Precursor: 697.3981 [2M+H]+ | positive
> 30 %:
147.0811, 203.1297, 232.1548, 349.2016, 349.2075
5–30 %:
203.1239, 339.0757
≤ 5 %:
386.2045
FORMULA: C21H24N4O
RDBE: 12
SMILES: C(CC(=O)N1CCCC1CNc1ccc(C#N)nc1)Cc1ccccc1
NAME: 5-({[(2R)-1-(4-phenylbutanoyl)pyrrolidin-2-yl]methyl}amino)pyridine-2-carbonitrile
INSTRUMENT: Bruker timsTOF Pro 2
COLLISION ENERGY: 60 eV
CCS: 247.9
